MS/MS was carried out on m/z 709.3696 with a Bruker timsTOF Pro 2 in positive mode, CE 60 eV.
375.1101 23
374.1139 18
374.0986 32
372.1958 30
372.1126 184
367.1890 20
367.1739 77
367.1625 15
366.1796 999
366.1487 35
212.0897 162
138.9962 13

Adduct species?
[2M+Na]+
Anyone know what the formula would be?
C19H25N3O3
